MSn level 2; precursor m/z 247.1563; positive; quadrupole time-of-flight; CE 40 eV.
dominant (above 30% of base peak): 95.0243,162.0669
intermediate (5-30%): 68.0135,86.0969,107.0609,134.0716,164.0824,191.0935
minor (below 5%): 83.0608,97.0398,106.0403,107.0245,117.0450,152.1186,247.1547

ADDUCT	[M+H]+
FORMULA	C13H18N4O
PRECURSOR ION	C13H19N4O+
FRAGMENTS	191.0935 C9H11N4O+, 162.0669 C8H8N3O+, 134.0716 C7H8N3+
RDBE	7
SMILES	CCC1CN(C(=O)c2cnc(C3CC3)nc2N)C1
NAME	2-cyclopropyl-5-(3-ethylazetidine-1-carbonyl)pyrimidin-4-amine
